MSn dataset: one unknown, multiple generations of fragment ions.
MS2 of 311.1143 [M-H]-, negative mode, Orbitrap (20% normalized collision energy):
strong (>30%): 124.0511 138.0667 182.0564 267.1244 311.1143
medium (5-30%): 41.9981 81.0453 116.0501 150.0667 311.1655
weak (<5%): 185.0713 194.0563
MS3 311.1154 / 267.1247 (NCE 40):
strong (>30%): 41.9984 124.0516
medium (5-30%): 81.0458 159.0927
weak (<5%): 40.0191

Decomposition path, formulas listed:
C16H15N4O3-, minus CO2 gives C15H15N4O-
{"formula": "C16H16N4O3", "smiles": "Cc1cc(C(=O)NC(Cc2c[nH]c3ccccc23)C(=O)O)n[nH]1", "name": "3-(1H-indol-3-yl)-2-[(5-methyl-1H-pyrazol-3-yl)formamido]propanoic acid"}
